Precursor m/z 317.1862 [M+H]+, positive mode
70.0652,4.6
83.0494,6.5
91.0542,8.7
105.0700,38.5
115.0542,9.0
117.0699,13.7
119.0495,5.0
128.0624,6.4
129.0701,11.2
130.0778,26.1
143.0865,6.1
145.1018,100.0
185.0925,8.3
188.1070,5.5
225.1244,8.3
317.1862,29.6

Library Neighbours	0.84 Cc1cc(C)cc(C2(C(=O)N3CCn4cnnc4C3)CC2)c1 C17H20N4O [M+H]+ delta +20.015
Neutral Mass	316.1787
Formula	C18H24N2O3
Smiles	Cc1ccc(C2CCCN2C(=O)C(=O)NCC2CCOC2)cc1
Name	2-[2-(4-methylphenyl)pyrrolidin-1-yl]-2-oxo-N-[(oxolan-3-yl)methyl]acetamide
Instrument	Bruker timsTOF Pro 2
Collision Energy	20/40/60 eV combined
Ccs	171.6
